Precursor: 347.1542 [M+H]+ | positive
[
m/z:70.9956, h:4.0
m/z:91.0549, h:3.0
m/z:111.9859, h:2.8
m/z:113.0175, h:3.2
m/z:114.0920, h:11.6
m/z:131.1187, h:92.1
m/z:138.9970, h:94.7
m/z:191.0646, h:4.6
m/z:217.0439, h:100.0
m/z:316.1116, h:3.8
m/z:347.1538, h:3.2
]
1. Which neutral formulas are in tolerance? C10H22N10S2 (-0.3 ppm), C17H22N4O2S (+1.7 ppm), C24H23Cl (-5.5 ppm), C18H23N2O3P (+6.6 ppm), C11H22ClF3N6O (-7.7 ppm); 70 CHNOPSFCl formulas within 10 ppm
2. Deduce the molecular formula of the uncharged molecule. C17H22N4O2S
3. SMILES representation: CNC(=O)C(C)(C)CNC(=O)Nc1nc(Cc2ccccc2)cs1
4. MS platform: Bruker timsTOF Pro 2
5. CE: stepped 20/40/60 eV
6. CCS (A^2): 185.8
